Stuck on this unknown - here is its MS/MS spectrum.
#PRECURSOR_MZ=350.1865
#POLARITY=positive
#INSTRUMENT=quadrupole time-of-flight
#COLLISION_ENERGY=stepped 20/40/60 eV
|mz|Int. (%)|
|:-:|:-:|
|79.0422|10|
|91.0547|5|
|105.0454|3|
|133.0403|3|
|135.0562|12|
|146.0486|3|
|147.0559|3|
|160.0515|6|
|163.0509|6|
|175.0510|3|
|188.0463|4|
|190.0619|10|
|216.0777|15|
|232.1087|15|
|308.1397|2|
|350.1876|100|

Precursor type [M+H]+; M(neutral) = 350.1865 - 1.0073 = 349.1792 Da.
Of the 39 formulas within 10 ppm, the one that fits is C21H23N3O2 (+0.6 ppm, RDBE 12).
Fragment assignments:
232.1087 C12H14N3O2+, loss of C9H10
216.0777 C11H10N3O2+, loss of C10H14
190.0619 C9H8N3O2+, loss of C12H16
135.0562 C7H7N2O+, loss of C14H17NO
79.0422 C5H5N+, loss of C16H19N2O2
Annotation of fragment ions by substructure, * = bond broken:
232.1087 *N(C(=O)c1coc(-c2cccnc2)n1)C(C)C
190.0619 *N(*)C(=O)c1coc(-c2cccnc2)n1
79.0422 *c1cccnc1
The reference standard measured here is N-(1-phenylpropyl)-N-(propan-2-yl)-2-(pyridin-3-yl)-1,3-oxazole-4-carboxamide, C21H23N3O2, CCC(c1ccccc1)N(C(=O)c1coc(-c2cccnc2)n1)C(C)C.
